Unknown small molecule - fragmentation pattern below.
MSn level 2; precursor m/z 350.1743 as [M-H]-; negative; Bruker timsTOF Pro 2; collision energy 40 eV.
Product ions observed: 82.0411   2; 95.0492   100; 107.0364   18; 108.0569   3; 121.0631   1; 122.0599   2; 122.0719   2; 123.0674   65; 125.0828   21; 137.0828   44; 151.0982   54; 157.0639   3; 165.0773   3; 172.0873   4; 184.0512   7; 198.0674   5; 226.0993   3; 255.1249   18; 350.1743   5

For [M-H]- the neutral molecule weighs 350.1743 + 1.0073 = 351.1816.
Elemental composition C18H21N7O (+2.3 ppm, RDBE 12), picked from 39 formulas within 10 ppm.
Fragment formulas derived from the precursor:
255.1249 C14H15N4O-, loss of C4H5N3
151.0982 C7H11N4-, loss of C11H9N3O
137.0828 C6H9N4-, loss of C12H11N3O
125.0828 C5H9N4-, loss of C13H11N3O
123.0674 C5H7N4-, loss of C13H13N3O
Explained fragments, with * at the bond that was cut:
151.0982 *C1Cn2c(C)nnc2CN1C
125.0828 *N(C)Cc1nnc(C)n1*
123.0674 *N(C)Cc1nnc(C)n1*
All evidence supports C18H21N7O with the connectivity Cc1nnc2n1CC(C(=O)Nc1cn(C)nc1-c1ccccc1)N(C)C2.
